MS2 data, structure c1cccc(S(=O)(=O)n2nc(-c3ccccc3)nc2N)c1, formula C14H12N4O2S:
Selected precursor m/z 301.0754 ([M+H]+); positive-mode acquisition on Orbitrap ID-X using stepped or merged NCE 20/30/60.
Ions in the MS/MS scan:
Peak|m/z|intensidad
1|160.074|1.00
2|301.075|0.91
3|95.049|0.60
4|105.044|0.24
5|141.000|0.24
6|104.049|0.21
7|77.038|0.10
8|57.032|0.07
9|53.038|0.06
10|118.052|0.05
11|131.060|0.04
12|105.057|0.04
13|51.023|0.03
